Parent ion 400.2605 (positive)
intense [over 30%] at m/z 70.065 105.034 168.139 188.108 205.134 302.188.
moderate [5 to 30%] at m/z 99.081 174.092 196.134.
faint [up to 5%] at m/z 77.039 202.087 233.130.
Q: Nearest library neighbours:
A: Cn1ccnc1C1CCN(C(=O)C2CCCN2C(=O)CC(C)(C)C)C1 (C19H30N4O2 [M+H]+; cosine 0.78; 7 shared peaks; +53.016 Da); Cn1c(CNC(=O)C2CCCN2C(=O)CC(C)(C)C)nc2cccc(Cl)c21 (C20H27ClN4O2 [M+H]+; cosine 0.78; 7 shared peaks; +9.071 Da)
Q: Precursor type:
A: [M+H]+
Q: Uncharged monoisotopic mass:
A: 399.2522
Q: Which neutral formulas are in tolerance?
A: C17H39Cl2N5O (+0.1 ppm), C20H34FN3O4 (-0.3 ppm), C23H33N3O3 (+2.6 ppm), C20H37ClF3NO (+4.1 ppm); 45 CHNOPSFCl formulas within 10 ppm
Q: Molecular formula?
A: C23H33N3O3
Q: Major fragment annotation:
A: 302.188 C17H24N3O2+; 205.134 C12H17N2O+; 168.139 C10H18NO+; 105.034 C7H5O+; 70.065 C4H8N+
Q: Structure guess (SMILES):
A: CC(C)(C)CC(=O)N1CCCC1C(=O)NC1CCN(C(=O)c2ccccc2)CC1
Q: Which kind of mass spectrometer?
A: Bruker timsTOF Pro 2
Q: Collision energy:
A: 40 eV
Q: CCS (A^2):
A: 197.6
